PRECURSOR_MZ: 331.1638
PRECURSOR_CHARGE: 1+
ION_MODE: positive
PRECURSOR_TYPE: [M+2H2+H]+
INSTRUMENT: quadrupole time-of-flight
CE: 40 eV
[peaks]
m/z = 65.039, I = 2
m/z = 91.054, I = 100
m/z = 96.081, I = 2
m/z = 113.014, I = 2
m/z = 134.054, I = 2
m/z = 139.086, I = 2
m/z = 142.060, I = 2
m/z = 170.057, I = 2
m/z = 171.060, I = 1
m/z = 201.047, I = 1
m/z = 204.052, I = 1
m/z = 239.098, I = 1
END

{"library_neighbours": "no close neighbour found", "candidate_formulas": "C11H20F6N2S (+0.3 ppm), C18H18N2O4 (-4.4 ppm), C11H18ClF3N6 (+5.7 ppm), C12H24Cl2N4O2 (-7.4 ppm); 53 CHNOPSFCl formulas within 10 ppm", "formula": "C18H18N2O4", "diagnostic_ions": "91.054 = benzyl/tropylium", "rdbe": "11", "smiles": "CC1CN(C(=O)c2ccc(C(=O)O)nc2)C(c2ccccc2)CO1"}
